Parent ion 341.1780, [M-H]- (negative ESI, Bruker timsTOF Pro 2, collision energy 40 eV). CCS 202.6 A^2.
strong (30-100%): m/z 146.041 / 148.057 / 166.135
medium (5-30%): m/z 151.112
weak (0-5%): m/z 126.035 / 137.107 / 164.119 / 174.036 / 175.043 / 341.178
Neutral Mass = 342.1856
Formula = C19H23FN4O
Rdbe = 10
Smiles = CC(C)CCc1cc(NC(=O)Cc2c[nH]c3cc(F)ccc23)n(C)n1
